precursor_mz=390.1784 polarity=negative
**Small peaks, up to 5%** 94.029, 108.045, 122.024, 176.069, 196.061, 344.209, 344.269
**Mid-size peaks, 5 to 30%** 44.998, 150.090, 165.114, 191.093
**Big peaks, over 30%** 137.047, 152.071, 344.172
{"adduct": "[M+HCOO]-", "formula": "C17H23N5O3", "fragments": "344.172 C17H22N5O3-", "smiles": "COc1cc(NC(=O)Nc2c(C)nc(N(C)C)nc2C)cc(OC)c1", "instrument": "Orbitrap ID-X", "collision_energy": "stepped or merged NCE 15/20/60"}
